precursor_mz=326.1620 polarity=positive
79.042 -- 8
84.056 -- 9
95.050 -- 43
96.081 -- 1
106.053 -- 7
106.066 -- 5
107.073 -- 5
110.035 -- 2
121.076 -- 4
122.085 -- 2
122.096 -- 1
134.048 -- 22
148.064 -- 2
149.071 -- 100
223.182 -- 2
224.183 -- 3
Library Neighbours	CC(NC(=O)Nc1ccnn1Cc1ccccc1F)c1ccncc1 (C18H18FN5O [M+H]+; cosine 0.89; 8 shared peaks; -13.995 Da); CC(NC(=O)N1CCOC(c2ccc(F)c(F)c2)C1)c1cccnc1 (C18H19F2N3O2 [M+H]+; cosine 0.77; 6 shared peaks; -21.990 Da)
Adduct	[M+H]+
Formula	C17H19N5O2
Fragments	149.071 C8H9N2O+, 95.050 C6H7O+, 84.056 C3H6N3+
Rdbe	11
Smiles	c1(C)ccc(Cn2nccc2NC(=O)NC(C)c2ccncc2)o1
Name	3-{1-[(5-methylfuran-2-yl)methyl]-1H-pyrazol-5-yl}-1-[1-(pyridin-4-yl)ethyl]urea
Instrument	Bruker timsTOF Pro 2
Collision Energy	40 eV
Ccs	181.4
